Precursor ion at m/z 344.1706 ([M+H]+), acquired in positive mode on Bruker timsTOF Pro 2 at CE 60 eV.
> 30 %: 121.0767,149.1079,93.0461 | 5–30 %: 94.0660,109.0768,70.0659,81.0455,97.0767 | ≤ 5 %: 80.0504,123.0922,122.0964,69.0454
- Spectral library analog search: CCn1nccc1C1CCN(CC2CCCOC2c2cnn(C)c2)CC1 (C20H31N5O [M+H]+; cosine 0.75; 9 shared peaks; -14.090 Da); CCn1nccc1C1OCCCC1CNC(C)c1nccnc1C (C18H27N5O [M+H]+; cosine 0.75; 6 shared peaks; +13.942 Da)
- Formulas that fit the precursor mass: C13H25F3N3O2P (-0.9 ppm), C17H29NO2S2 (-1.9 ppm), C10H26FN7OS2 (+2.6 ppm), C15H20F3N5O (+3.9 ppm), C9H23ClFN9O2 (-4.1 ppm); 41 CHNOPSFCl formulas within 10 ppm
- So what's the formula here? C15H20F3N5O
- Anyone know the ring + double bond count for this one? 7
- Proposed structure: CCn1cc(C2CCN(Cc3nc(CC(F)(F)F)no3)CC2)cn1
